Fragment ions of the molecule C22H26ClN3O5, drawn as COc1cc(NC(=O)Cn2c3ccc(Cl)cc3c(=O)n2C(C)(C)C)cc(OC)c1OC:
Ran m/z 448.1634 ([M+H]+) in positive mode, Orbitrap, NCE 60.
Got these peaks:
abundant	153.021 [C7H6ClN2+]; 154.005; 168.066 [C8H10NO3+]; 169.016 [C7H6ClN2O+]; 178.050 [C9H8NO3+]; 181.016 [C8H6ClN2O+]; 193.073
less abundant	152.998
